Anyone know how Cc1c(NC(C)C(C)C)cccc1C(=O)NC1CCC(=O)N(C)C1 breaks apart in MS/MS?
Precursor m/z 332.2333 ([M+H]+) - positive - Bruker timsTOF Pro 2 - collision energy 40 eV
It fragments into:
71.0855  0.08, 77.0389  0.04, 79.0541  0.10, 105.0701  0.03, 106.0655  0.83, 107.0858  0.03, 108.0811  0.07, 118.0650  0.05, 120.0813  0.04, 132.0812  0.05, 133.0893  0.09, 134.0608  0.62, 134.0971  0.09, 144.0936  0.04, 146.0968  0.07, 159.1175  0.05, 161.1202  0.09, 174.1289  0.03, 176.1440  0.55, 204.1390  1.00
CCS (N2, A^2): 192.4
